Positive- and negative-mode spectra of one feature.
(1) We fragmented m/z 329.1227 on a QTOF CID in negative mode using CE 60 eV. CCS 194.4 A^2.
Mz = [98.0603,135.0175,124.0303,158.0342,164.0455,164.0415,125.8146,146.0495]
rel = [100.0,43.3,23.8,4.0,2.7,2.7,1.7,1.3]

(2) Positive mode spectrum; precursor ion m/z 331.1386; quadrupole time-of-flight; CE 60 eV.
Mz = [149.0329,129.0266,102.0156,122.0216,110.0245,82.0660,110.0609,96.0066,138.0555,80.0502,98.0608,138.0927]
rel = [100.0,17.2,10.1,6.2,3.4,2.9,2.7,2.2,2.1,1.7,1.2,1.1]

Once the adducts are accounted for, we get 330.1300 from 329.1227 as [M-H]-; 330.1313 from 331.1386 as [M+H]+.
Give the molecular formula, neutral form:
C14H17F3N4O2
Annotate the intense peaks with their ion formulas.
from the [M-H]- precursor, 135.0175 C4H2F3N2-, 124.0303 C5H3FN3-, 98.0603 C5H8NO-
Deduced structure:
C1(C(=O)NCc2nc(C(F)(F)F)c[nH]2)(C(=O)NC2CC2)CCC1
What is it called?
N1-cyclopropyl-N'1-{[4-(trifluoromethyl)-1H-imidazol-2-yl]methyl}cyclobutane-1,1-dicarboxamide
